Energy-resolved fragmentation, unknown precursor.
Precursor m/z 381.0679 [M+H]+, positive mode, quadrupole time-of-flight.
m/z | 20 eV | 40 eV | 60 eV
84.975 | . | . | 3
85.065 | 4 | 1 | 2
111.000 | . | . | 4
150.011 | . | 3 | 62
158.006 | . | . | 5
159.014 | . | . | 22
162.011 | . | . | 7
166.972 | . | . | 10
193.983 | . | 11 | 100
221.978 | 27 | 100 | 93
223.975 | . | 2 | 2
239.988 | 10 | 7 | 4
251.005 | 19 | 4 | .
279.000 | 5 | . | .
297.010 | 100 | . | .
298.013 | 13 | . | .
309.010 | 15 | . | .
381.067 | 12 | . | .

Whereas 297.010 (C12H10ClN2O3S+) is the most intense fragment under gentle conditions, 193.983 (C9H5ClNS+) prevails under harsh ones.
fragments: 309.010 C13H10ClN2O3S+; 297.010 C12H10ClN2O3S+; 251.005 C11H8ClN2OS+; 221.978 C10H5ClNOS+; 193.983 C9H5ClNS+
formula: C17H17ClN2O4S
smiles: O=C(O)CN(C(=O)c1csc(-c2ccc(Cl)cc2)n1)C1CCOCC1
name: 2-{1-[2-(4-chlorophenyl)-1,3-thiazol-4-yl]-N-(oxan-4-yl)formamido}acetic acid
